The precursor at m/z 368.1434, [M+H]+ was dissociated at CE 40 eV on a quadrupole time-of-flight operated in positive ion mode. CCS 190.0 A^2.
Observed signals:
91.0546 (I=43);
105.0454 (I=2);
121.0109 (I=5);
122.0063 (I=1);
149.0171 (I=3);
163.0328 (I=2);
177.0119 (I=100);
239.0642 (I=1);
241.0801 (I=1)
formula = C20H21N3O2S
groups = amide, alcohol, benzene ring, thiophene, pyrazole
name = N-benzyl-N-{[1-(hydroxymethyl)cyclopropyl]methyl}-5-(1H-pyrazol-3-yl)thiophene-2-carboxamide
smiles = O=C(c1ccc(-c2cc[nH]n2)s1)N(Cc1ccccc1)CC1(CO)CC1
